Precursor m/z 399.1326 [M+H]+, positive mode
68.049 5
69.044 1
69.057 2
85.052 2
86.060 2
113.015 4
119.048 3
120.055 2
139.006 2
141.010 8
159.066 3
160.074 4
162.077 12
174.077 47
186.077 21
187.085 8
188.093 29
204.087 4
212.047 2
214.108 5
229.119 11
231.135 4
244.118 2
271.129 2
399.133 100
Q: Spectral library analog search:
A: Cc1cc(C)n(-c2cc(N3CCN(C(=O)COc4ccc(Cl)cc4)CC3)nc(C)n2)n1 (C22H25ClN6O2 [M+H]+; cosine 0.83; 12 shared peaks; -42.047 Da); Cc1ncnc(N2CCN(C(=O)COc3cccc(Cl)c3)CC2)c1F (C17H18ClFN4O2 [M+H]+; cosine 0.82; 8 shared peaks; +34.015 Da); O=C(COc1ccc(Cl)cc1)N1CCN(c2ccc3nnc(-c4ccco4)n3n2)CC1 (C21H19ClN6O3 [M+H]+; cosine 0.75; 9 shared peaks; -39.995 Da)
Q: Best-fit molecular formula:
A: C19H19ClN6O2
Q: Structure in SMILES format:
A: c1ccn(-c2cc(N3CCN(C(=O)COc4ccc(Cl)cc4)CC3)ncn2)n1
Q: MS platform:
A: Orbitrap ID-X
Q: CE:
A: NCE 20/45/60 merged
